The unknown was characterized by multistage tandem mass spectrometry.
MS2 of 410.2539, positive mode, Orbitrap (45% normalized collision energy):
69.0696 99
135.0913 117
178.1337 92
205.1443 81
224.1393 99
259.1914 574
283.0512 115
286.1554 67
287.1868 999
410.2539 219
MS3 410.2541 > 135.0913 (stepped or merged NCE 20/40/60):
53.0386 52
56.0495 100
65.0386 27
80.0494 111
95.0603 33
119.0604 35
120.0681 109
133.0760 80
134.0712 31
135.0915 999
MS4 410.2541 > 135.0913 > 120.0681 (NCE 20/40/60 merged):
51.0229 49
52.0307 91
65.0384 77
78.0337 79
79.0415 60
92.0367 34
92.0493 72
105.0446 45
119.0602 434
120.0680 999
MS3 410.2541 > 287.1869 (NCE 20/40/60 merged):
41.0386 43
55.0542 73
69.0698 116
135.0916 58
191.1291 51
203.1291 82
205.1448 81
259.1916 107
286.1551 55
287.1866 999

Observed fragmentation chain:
C23H32N5O2+ -(C7H9NO)-> C16H23N4O+
Ion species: [M+H]+
Which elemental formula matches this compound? C23H31N5O2
Identify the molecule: 1-[2-(AZEPAN-1-YL)PYRIMIDIN-5-YL]-N-(2-METHOXYPHENYL)PIPERIDINE-4-CARBOXAMIDE
Elucidated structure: C1(C(=O)Nc2ccccc2OC)CCN(c2cnc(N3CCCCCC3)nc2)CC1
